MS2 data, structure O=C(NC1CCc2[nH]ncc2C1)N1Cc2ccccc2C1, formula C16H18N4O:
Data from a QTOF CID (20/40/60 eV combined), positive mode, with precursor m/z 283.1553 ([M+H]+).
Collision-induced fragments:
Ion m/z	91.055	94.066	118.066	119.052	120.082	121.077	146.061	283.156
Rel. Int.	21	11	11	11	27	44	100	40
label	C7H7+	C6H8N+	C8H8N+	-	C8H10N+	C7H9N2+	C9H8NO+	C16H19N4O+
